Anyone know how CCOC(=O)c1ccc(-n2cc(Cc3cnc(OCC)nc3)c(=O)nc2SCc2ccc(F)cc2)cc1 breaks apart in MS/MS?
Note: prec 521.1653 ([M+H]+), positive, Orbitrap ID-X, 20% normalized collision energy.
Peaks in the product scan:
[109.0444 / 100 [C7H6F+], 161.0342 / 3, 189.0655 / 6, 493.1330 / 5 [C25H22FN4O4S+], 521.1655 / 40 [C27H26FN4O4S+]]
